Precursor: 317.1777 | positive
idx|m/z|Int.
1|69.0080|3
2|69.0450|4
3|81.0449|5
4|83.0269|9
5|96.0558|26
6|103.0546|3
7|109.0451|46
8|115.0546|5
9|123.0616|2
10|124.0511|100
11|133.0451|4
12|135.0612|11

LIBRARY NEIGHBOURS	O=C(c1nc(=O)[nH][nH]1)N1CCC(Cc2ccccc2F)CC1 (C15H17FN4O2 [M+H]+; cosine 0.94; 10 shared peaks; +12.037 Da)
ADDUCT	[M+H]+
CANDIDATE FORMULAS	C17H21FN4O (+1.5 ppm), C20H20N4 (+5.1 ppm), C17H24N4S (-5.5 ppm), C19H24O4 (+9.4 ppm); 25 CHNOPSFCl formulas within 10 ppm
FORMULA	C17H21FN4O
FRAGMENTS	135.0612 C9H8F+, 124.0511 C5H6N3O+, 109.0451 C7H6F+, 96.0558 C4H6N3+, 81.0449 C4H5N2+
SMILES	Cn1nccc1NC(=O)N1CCC(Cc2cccc(F)c2)CC1
INSTRUMENT	Bruker timsTOF Pro 2
COLLISION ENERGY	60 eV
CCS	184.8
